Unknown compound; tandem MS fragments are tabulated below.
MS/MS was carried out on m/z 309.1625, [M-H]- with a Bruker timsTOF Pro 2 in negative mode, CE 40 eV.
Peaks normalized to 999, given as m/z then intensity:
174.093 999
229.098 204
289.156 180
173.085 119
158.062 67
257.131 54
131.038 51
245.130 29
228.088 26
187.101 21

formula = C16H23FN2O3
smiles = CCN(CCO)C(=O)c1ccc(NC(=O)CC(C)C)c(F)c1
name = N-ethyl-3-fluoro-N-(2-hydroxyethyl)-4-(3-methylbutanamido)benzamide
